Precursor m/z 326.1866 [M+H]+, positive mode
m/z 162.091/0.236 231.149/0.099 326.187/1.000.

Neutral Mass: 325.1790
Candidate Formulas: C19H23N3O2 (+0.9 ppm), C12H23N9S (-1.2 ppm), C13H29Cl2N5 (-2.1 ppm); 15 CHNOPSFCl formulas within 5 ppm
Formula: C19H23N3O2
Groups: amide, pyridine, pyrrolidine
Smiles: Cc1nc(C(C)C)ccc1C(=O)N1CCC(Oc2ccccn2)C1
Instrument: Orbitrap ID-X
Collision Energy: NCE 15%
